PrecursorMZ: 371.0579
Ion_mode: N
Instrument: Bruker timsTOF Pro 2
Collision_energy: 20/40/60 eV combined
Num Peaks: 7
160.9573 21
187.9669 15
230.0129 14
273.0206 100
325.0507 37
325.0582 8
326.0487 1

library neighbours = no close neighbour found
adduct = [M+HCOO]-
formula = C15H16Cl2N2O2
fragments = 325.0507 C15H15Cl2N2O2-, 273.0206 C11H11Cl2N2O2-, 230.0129 C10H10Cl2NO-, 187.9669 C7H4Cl2NO-, 160.9573 C6H3Cl2O-
smiles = C#CCCNC(=O)NC1CCCOc2c1ccc(Cl)c2Cl
